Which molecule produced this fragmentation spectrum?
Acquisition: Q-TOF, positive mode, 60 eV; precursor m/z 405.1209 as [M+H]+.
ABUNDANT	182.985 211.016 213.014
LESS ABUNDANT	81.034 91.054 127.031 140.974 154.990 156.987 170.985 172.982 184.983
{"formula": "C20H21ClN2O5", "smiles": "O1CCCOc2c(Cl)cc(C(=O)N3CCCC3C(=O)NCc3ccco3)cc21"}
